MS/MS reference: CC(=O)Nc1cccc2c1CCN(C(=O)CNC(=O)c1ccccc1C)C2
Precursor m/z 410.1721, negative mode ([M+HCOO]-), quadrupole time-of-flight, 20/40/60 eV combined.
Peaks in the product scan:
m/z 364.167 (100.0) [C21H22N3O3-] 365.166 (12.6) 191.083 (12.2) [C10H11N2O2-] 322.159 (9.1) [C19H20N3O2-] 365.177 (7.3) [C21H23N3O3-] 145.078 (5.7) [C9H9N2-] 189.105 (5.6) [C11H13N2O-] 187.085 (5.0) 323.156 (4.9) 191.079 (4.0) 229.097 (2.8) 174.055 (2.7) [C10H8NO2-]
CCS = 194.5
